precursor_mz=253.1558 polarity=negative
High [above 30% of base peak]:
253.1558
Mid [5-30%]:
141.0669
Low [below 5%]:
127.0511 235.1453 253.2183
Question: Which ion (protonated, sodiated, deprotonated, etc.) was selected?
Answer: [M-H]-
Question: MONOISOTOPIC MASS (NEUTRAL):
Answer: 254.1630
Question: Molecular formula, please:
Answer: C13H22N2O3
Question: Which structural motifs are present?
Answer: amide; lactam; alcohol
Question: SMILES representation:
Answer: C1CC(C(=O)NCC2(O)CCCC(C)C2)NC1=O
Question: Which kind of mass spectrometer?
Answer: Orbitrap ID-X
Question: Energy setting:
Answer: 20% (normalized)
